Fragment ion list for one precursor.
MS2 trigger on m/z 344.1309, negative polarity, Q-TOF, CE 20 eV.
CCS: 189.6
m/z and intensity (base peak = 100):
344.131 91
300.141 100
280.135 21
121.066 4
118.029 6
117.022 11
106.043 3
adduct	[M-H]-
formula	C19H20FNO4
name	3-fluoro-4-{[1-(2-methoxyphenyl)-2-methylpropan-2-yl]carbamoyl}benzoic acid
smiles	COc1ccccc1CC(C)(C)NC(=O)c1ccc(C(=O)O)cc1F
